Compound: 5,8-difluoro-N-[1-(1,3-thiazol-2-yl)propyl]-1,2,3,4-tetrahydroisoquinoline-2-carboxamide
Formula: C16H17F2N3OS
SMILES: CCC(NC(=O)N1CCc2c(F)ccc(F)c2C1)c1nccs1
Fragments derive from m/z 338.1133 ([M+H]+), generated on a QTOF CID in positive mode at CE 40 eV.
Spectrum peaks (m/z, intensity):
• (98.006 8)
• (126.038 100)
• (128.033 5)
• (153.052 7)
• (169.044 4)
• (170.078 15)
• (178.047 4)
• (196.058 4)
Collision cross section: 176.4
